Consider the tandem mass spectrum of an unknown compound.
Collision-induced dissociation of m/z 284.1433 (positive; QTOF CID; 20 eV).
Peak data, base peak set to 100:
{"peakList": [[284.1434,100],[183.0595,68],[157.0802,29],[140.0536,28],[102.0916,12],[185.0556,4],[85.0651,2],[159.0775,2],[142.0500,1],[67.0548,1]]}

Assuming [M+H]+, subtracting the adduct gives 284.1433 - 1.0073 = 283.1360 Da for the neutral.
Exam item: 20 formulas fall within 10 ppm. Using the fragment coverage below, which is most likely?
C13H21N3O2S +2.0 ppm, 95%
C11H23FNO4P +4.1 ppm, 76%
C8H22ClN7S +5.1 ppm, 67%
C10H19F2N3O4 +5.9 ppm, 58%
The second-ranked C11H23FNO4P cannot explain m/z 140.0536, whereas C13H21N3O2S assigns it as C7H10NS+.
Taking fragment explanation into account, C13H21N3O2S ranks highest (+2.0 ppm; RDBE 5).
Key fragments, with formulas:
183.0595 C8H11N2OS+, loss of C5H11NO
157.0802 C7H13N2S+, loss of C6H9NO2
140.0536 C7H10NS+, loss of C6H12N2O2
102.0916 C5H12NO+, loss of C8H10N2OS
Identification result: 3-[2-(2,4-dimethyl-1,3-thiazol-5-yl)ethyl]-1-[(oxolan-3-yl)methyl]urea (C13H21N3O2S) with SMILES Cc1nc(C)c(CCNC(=O)NCC2CCOC2)s1.
